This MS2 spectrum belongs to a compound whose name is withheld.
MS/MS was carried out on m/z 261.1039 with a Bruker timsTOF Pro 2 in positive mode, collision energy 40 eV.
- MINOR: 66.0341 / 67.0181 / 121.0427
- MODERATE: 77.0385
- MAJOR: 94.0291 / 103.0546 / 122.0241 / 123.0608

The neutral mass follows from [M+H]+ as 261.1039 - 1.0073 = 260.0966 Da.
formula_candidates=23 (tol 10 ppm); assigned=C14H13FN2O2; error=+2.0 ppm; rdbe=9
Fragment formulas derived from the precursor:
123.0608 C8H8F+, loss of C6H6N2O2
122.0241 C6H4NO2+, loss of C8H10FN
103.0546 C8H7+, loss of C6H7FN2O2
94.0291 C5H4NO+, loss of C9H10FNO
77.0385 C6H5+, loss of C8H9FN2O2; phenyl
For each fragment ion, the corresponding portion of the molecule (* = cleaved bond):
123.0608 *CCc1ccc(F)cc1
122.0241 *C(=O)c1cccnc1O
103.0546 *CCc1ccc(*)cc1
94.0291 *c1cccnc1O
All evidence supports C14H13FN2O2 with the connectivity O=C(NCCc1ccc(F)cc1)c1cccnc1O.
